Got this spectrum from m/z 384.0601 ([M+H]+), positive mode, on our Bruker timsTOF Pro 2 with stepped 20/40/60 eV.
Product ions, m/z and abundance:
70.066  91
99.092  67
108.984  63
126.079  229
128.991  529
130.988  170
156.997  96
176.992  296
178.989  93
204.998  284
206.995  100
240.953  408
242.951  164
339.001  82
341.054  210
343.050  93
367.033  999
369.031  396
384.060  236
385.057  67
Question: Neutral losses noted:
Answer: H3N (ammonia) to 367.033, CHNO (isocyanic acid) to 341.054
Question: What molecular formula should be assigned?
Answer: C13H16ClF2N3O4S
Question: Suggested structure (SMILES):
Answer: NC(=O)N1CCCN(S(=O)(=O)c2ccc(OC(F)F)c(Cl)c2)CC1
